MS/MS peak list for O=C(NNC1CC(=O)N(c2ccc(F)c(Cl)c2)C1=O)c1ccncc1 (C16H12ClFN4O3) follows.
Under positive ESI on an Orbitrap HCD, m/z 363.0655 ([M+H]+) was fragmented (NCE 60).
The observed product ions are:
162.0657 ... 5 "C8H8N3O+" / 138.0657 ... 4 "C6H8N3O+" / 137.0578 ... 50
136.0502 ... 6 "C6H6N3O+" / 123.0548 ... 41 "C6H7N2O+" / 121.0391 ... 100 "C6H5N2O+"
120.0552 ... 3 "C6H6N3+" / 111.0310 ... 10 / 108.0439 ... 2 "C6H6NO+"
107.0361 ... 36 / 106.0283 ... 6 "C6H4NO+" / 105.0443 ... 5 "C6H5N2+"
96.0439 ... 3 / 95.0599 ... 12 "C5H7N2+" / 93.0443 ... 14 "C5H5N2+"
80.0490 ... 41 "C5H6N+" / 79.0412 ... 100 / 78.0334 ... 12 "C5H4N+"
66.0334 ... 3
